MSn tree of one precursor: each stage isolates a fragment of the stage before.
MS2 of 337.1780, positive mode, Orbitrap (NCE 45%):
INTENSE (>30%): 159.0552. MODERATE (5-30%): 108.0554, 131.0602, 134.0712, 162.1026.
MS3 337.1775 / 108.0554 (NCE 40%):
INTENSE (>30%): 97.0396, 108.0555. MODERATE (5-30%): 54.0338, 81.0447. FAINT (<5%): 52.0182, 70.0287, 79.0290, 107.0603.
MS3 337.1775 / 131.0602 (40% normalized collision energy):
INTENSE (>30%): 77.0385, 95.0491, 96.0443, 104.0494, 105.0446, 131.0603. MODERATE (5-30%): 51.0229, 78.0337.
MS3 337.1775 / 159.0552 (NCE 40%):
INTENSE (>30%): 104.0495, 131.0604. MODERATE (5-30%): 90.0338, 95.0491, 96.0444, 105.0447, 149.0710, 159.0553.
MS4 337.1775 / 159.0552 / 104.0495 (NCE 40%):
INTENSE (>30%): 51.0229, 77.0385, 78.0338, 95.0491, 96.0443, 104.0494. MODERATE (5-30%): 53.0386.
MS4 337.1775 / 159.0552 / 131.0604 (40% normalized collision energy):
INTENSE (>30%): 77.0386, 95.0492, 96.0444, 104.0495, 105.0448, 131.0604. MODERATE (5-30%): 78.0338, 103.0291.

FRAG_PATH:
C18H21N6O+, minus C13H15N3O gives C5H6N3+
C18H21N6O+, minus C10H14N4O gives C8H7N2+
C18H21N6O+, minus C9H14N4 gives C9H7N2O+, minus C2HNO gives C7H6N+
C18H21N6O+, minus C9H14N4 gives C9H7N2O+, minus CO gives C8H7N2+
Question: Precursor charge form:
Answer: [M+H]+
Question: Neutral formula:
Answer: C18H20N6O
Question: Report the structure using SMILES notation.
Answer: Cc1cnc2cc(C(=O)NC3CCCN(c4ncccn4)C3)ccn12
